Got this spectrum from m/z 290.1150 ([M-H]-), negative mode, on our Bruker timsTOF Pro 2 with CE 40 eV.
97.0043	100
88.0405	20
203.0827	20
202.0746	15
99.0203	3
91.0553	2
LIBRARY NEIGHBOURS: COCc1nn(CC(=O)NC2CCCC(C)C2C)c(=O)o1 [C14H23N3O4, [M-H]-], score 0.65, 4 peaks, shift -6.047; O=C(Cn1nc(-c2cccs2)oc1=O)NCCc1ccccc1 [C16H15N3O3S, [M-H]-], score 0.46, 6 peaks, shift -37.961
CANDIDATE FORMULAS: C14H23ClFNS (-0.3 ppm), C14H17N3O4 (+1.3 ppm), C8H18N7O3P (+4.8 ppm), C14H18ClN5 (-9.6 ppm); 24 CHNOPSFCl formulas within 10 ppm
FORMULA: C14H17N3O4
GROUPS: amide; methoxy; benzene ring
NAME: 2-[5-(methoxymethyl)-2-oxo-2,3-dihydro-1,3,4-oxadiazol-3-yl]-N-[(2-methylphenyl)methyl]acetamide
SMILES: N(Cc1ccccc1C)C(=O)Cn1nc(COC)oc1=O
